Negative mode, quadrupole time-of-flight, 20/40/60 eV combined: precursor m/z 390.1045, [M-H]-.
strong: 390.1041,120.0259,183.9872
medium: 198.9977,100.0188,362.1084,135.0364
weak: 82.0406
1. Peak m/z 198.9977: C10H3N2OS-
2. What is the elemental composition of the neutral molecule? C17H18FN5O3S
3. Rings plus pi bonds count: 11
4. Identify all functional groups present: lactam; nitrile; sulfonamide; benzene ring; pyrazole; aryl fluoride
5. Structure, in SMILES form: CCn1nccc1N1CCCC(NS(=O)(=O)c2ccc(F)cc2C#N)C1=O
6. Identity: 2-cyano-N-[1-(1-ethyl-1H-pyrazol-5-yl)-2-oxopiperidin-3-yl]-4-fluorobenzene-1-sulfonamide
